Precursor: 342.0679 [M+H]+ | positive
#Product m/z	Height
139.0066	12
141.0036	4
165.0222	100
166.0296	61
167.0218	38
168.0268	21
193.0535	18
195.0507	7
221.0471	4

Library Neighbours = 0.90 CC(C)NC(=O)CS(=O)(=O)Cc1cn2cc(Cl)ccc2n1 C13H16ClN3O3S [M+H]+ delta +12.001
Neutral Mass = 341.0601
Candidate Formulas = C9H13F2N5O5S (+0.2 ppm), C14H16ClN3O3S (+1.6 ppm), C11H16FNO8S (+7.5 ppm), C18H16NO2PS (-9.7 ppm); 106 CHNOPSFCl formulas within 10 ppm
Formula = C14H16ClN3O3S
Fragments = 165.0222 C8H6ClN2+
Smiles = n12cc(Cl)ccc1nc(CS(=O)(=O)C(C)C(=O)NC1CC1)c2
Instrument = Bruker timsTOF Pro 2
Collision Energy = 40 eV
Ccs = 175.9
